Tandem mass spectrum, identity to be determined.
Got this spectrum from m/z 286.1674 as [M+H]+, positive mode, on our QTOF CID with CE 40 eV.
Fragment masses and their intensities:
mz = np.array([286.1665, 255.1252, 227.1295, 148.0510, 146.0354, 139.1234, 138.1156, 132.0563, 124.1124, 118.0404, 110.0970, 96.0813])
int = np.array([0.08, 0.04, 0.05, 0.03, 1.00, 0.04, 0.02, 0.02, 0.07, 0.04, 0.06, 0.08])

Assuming [M+H]+, subtracting the adduct gives 286.1674 - 1.0073 = 285.1601 Da for the neutral.
10 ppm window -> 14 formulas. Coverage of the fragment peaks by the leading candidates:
C12H20FN5O2 +0.1 ppm, 19%
C13H24N3O2P -1.7 ppm, 19%
C14H24ClN3O -2.3 ppm, 19%
C15H19N5O +4.1 ppm, 100%
C10H19F4N5 +8.6 ppm, 22%
Fragment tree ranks C15H19N5O first (+4.1 ppm, RDBE 9).
Interpretation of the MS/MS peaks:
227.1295 C13H15N4+, loss of C2H5NO
146.0354 C7H4N3O+, loss of C8H16N2
124.1124 C8H14N+, loss of C7H6N4O
110.0970 C7H12N+, loss of C8H8N4O
96.0813 C6H10N+, loss of C9H10N4O
Substructures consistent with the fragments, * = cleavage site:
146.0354 *C(=O)c1cc2ncccn2n1
124.1124 *CCCC1CN(C)CC1*
110.0970 *CCC1CN(C)CC1*
96.0813 *CC1CN(C)CC1*
Annotation: CN1CC2CCCN(C(=O)c3cc4ncccn4n3)C2C1, C15H19N5O
